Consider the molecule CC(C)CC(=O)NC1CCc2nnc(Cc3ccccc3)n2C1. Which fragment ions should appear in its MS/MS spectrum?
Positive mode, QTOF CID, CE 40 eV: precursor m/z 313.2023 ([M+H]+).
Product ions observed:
mass/charge | intensity | Annotation
91.0548 | 12 | C7H7+
96.0563 | 5 | C4H6N3+
108.0563 | 6 | C5H6N3+
133.0768 | 2 | 
134.0720 | 40 | C7H8N3+
145.0761 | 3 | 
152.0827 | 10 | 
160.0875 | 11 | C9H10N3+
173.0950 | 6 | 
174.1016 | 4 | C10H12N3+
186.1030 | 13 | C11H12N3+
200.1185 | 8 | C12H14N3+
212.1188 | 100 | C13H14N3+
229.1455 | 19 | C13H17N4+
230.1304 | 59 | 
313.2034 | 9 | C18H25N4O+
